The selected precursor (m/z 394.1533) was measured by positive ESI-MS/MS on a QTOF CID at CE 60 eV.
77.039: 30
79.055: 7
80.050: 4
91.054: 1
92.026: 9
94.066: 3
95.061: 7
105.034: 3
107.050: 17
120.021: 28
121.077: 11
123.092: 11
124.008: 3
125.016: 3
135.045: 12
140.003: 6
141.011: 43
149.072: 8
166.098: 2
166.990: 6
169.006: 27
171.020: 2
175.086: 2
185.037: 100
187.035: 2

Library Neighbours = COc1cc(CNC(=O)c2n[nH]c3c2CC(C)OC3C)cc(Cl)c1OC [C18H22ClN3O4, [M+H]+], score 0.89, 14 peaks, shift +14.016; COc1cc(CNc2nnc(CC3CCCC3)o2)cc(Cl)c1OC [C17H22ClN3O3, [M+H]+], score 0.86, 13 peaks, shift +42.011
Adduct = [M+H]+
Candidate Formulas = C19H24ClN3O4 (+1.2 ppm), C13H25F2NO10 (+3.5 ppm), C19H27Cl2F2NO (+5.7 ppm); 122 CHNOPSFCl formulas within 10 ppm
Formula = C19H24ClN3O4
Groups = amide; methoxy; benzene ring; pyrazole; aryl chloride
Smiles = COc1cc(CNC(=O)c2c3c(nn2C)C(C)OC(C)C3)cc(Cl)c1OC
